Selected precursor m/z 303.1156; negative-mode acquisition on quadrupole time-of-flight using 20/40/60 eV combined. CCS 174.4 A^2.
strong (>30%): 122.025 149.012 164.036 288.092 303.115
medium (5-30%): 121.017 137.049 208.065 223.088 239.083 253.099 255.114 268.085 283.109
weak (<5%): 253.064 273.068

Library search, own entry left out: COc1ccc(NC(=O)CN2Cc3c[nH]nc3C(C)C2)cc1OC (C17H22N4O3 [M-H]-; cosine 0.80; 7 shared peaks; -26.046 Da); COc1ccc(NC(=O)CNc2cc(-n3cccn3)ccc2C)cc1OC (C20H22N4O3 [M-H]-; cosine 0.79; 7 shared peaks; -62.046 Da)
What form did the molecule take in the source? [M-H]-
Which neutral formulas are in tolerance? C8H19ClF2N6O2 (+0.9 ppm), C16H17FN2O3 (+1.8 ppm), C14H19F3N2S (+2.5 ppm), C10H22ClFN2O5 (+9.0 ppm), C9H22FN2O6P (+9.6 ppm); 44 CHNOPSFCl formulas within 10 ppm
What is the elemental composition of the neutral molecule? C16H17FN2O3
Top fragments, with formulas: 288.092 C15H13FN2O3-; 283.109 C16H15N2O3-; 268.085 C15H12N2O3-; 223.088 C14H11N2O-; 164.036 C8H6NO3-
Annotation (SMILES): COc1ccc(NC(=O)CNc2ccccc2F)c(OC)c1
